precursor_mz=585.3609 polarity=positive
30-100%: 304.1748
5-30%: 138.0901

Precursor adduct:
[2M+Na]+
Top-ranked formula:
C13H23N5O2
Fragment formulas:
304.1748 C13H23N5NaO2+, 138.0901 C6H13NNaO+
double_bond_equivalents:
5
Which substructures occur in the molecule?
alcohol, urea
What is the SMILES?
C1CCC1N(CCO)C(=O)NCc1nn(CC)nc1C
Instrument:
Bruker timsTOF Pro 2
CE:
40 eV
CCS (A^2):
236.7
